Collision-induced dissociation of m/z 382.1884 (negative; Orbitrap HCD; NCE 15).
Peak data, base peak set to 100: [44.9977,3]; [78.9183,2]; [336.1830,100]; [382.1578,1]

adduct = [M+HCOO]-
candidate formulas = C19H23N5O (-0.2 ppm), C11H24F5N5O (+0.3 ppm), C11H25ClFN9 (-1.0 ppm), C11H27N7O3S (+1.7 ppm), C16H29F2NO2S (+4.4 ppm); 11 CHNOPSFCl formulas within 5 ppm
formula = C19H23N5O
fragments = 336.1830 C19H22N5O-
rdbe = 11
name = 1-[2-(4-ETHYL-4H-1,2,4-TRIAZOL-3-YL)PIPERIDIN-1-YL]-2-(1H-INDOL-3-YL)ETHAN-1-ONE
smiles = CCn1cnnc1C1CCCCN1C(=O)Cc1c[nH]c2ccccc12
